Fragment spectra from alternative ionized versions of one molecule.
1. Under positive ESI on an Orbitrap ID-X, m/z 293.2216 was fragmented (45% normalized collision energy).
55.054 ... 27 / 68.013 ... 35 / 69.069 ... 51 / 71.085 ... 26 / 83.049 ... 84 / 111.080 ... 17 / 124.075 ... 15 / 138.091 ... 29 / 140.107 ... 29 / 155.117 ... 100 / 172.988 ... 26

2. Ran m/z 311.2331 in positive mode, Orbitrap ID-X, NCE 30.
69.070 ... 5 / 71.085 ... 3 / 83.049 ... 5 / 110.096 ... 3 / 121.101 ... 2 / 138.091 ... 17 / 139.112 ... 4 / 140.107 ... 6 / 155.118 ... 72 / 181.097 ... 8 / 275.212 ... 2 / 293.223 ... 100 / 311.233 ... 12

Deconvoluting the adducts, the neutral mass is 310.2249 from 293.2216 as [M+H-H2O]+, 310.2258 from 311.2331 as [M+H]+.
Formula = C17H30N2O3
Fragments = from the [M+H-H2O]+ precursor, 155.117 C8H15N2O+; 138.091 C8H12NO+; 83.049 C5H7O+; 69.069 C5H9+; 68.013 C3H2NO+
Smiles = CCCCCC(O)CCC(=O)NNC1=CC(=O)CC(C)(C)C1
